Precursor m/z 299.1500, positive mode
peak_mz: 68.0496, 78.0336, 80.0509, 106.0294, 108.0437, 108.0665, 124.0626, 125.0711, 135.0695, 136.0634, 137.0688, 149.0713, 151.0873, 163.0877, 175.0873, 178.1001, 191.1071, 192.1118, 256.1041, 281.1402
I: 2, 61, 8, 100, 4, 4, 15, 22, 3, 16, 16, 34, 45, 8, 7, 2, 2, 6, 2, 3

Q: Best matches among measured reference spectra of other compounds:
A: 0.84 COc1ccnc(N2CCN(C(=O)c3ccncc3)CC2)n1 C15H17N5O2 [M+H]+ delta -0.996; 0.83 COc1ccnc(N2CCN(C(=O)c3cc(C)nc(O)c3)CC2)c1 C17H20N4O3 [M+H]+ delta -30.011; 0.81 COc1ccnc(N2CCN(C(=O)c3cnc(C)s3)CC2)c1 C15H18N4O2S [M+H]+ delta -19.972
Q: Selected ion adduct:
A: [M+H]+
Q: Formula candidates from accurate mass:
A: C16H18N4O2 (-0.8 ppm), C11H19ClN8 (+2.0 ppm), C12H26O6S (-7.7 ppm); 28 CHNOPSFCl formulas within 10 ppm
Q: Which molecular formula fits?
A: C16H18N4O2
Q: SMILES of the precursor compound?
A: COc1ccc(N2CCN(C(=O)c3ccncc3)CC2)nc1
Q: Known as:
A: 1-(5-methoxypyridin-2-yl)-4-(pyridine-4-carbonyl)piperazine
Q: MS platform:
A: Bruker timsTOF Pro 2
Q: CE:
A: 40 eV
Q: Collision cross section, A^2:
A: 170.0
